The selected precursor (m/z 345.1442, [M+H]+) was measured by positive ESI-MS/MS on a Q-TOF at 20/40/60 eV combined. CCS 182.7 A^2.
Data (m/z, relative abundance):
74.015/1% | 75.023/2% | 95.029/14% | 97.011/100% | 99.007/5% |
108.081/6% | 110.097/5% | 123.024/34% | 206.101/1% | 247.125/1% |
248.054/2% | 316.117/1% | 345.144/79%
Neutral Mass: 344.1359
Formula: C19H21FN2OS
Groups: amide; secondary amine; benzene ring; piperidine; thiophene; aryl fluoride
Smiles: O=C(c1ccc(F)cc1)N(Cc1ccsc1)C1CC12CCNCC2
